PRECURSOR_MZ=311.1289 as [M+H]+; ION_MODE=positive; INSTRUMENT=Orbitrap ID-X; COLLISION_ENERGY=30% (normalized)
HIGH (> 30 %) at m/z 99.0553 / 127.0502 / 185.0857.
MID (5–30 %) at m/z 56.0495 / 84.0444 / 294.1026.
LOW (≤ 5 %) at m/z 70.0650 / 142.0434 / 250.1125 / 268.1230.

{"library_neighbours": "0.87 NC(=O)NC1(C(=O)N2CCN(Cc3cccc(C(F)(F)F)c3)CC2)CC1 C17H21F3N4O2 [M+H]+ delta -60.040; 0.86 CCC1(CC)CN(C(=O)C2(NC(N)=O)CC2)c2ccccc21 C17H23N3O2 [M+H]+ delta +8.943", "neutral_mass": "310.1212", "formula": "C12H18N6O2S", "rdbe": "7", "smiles": "Cc1nsc(N2CCN(C(=O)C3(NC(N)=O)CC3)CC2)n1"}
